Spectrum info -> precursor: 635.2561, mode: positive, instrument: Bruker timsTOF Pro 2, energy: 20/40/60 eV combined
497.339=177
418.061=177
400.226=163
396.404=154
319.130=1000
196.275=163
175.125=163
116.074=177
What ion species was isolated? [2M+H]+. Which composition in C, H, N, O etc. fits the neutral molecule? C15H18F3NO3. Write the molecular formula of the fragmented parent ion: C30H37F6N2O6+.
